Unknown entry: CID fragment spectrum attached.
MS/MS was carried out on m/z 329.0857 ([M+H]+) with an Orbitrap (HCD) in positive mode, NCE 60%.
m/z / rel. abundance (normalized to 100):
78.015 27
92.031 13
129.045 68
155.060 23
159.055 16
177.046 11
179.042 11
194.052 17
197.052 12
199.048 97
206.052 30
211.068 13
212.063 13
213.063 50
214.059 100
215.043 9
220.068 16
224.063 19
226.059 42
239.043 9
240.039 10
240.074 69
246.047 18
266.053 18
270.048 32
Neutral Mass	328.0783
Fragments	240.074 C11H9F3N3+; 226.059 C10H7F3N3+; 214.059 C9H7F3N3+; 199.048 C9H6F3N2+; 129.045 C8H5N2+
Formula	C13H11F3N4O3
Groups	carboxylic acid, amide, aniline nitrogen, benzene ring, pyrimidine, trifluoromethyl
Smiles	NC(=O)CC(Nc1nc(C(F)(F)F)nc2ccccc12)C(=O)O
